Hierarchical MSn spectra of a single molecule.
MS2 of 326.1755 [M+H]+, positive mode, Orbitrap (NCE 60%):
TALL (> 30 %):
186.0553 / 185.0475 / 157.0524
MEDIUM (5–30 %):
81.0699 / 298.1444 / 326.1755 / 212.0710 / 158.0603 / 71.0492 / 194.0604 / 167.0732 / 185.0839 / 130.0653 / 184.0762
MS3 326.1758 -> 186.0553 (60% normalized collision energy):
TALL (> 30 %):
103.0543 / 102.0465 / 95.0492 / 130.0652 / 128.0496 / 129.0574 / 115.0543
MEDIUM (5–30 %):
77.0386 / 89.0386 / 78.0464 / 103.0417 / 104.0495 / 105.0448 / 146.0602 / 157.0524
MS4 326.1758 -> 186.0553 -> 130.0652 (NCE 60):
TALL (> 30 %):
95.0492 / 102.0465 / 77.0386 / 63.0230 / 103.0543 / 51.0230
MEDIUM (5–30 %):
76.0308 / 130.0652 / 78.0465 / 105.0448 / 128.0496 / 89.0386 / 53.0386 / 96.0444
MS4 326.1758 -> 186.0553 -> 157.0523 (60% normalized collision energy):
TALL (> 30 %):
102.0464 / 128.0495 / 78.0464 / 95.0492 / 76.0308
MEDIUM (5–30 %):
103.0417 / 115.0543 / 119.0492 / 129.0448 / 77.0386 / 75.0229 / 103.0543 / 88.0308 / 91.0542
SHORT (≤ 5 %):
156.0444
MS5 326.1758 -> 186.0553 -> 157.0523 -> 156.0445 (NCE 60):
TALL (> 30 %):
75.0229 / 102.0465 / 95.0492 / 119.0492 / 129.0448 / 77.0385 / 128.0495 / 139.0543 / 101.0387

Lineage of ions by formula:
C20H24NO3+ -(C9H16O)-> C11H8NO2+ -(C2O2)-> C9H8N+
C20H24NO3+ -(C9H16O)-> C11H8NO2+ -(CHO)-> C10H7NO+ -(H)-> C10H6NO+
- Which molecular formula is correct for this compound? C20H23NO3
- Compound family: Quinolines and derivatives / Quinolones and derivatives
- Which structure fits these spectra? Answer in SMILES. C1CC(C(=O)c2ccc3nc4c(cc3c2)CCCO4)CCC1OC
